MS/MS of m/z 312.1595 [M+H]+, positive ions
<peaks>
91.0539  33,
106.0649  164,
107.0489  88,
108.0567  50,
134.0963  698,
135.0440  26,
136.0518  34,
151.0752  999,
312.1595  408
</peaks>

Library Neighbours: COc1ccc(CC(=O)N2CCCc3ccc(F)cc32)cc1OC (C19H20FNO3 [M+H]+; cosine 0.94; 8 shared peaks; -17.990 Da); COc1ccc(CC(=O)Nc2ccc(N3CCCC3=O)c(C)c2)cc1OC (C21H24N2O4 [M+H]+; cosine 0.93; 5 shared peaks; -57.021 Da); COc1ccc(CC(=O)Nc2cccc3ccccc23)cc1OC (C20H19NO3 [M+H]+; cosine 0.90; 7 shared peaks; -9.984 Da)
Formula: C19H21NO3
Fragments: 151.0752 C9H11O2+; 134.0963 C9H12N+; 108.0567 C7H8O+; 107.0489 C7H7O+; 106.0649 C7H8N+
Smiles: COc1ccc(CC(=O)Nc2ccc3c(c2)CCC3)cc1OC
Instrument: Orbitrap ID-X
Collision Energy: merged NCE 20/30/60
